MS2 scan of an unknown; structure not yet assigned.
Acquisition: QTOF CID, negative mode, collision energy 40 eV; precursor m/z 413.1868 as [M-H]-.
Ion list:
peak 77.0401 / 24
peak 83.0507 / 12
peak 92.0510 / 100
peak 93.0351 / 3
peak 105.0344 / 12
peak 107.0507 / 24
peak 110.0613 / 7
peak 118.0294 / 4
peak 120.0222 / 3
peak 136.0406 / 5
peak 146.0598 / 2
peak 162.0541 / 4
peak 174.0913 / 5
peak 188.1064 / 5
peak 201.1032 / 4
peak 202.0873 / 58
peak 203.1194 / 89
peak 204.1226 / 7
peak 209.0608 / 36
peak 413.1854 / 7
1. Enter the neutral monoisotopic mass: 414.1943
2. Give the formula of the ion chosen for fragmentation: C26H25N2O3-
3. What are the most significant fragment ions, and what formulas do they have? 209.0608 C14H9O2-, 203.1194 C12H15N2O-, 202.0873 C12H12NO2-, 107.0507 C7H7O-, 92.0510 C6H6N-
4. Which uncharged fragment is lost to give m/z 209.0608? C12H16N2O
5. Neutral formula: C26H26N2O3
6. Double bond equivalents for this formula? 15
7. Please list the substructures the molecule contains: amide; benzene ring; piperidine
8. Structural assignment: O=C(Nc1ccccc1)C1CCN(C(=O)c2ccccc2OCc2ccccc2)CC1
9. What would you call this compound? 1-[2-(benzyloxy)benzoyl]-N-phenylpiperidine-4-carboxamide
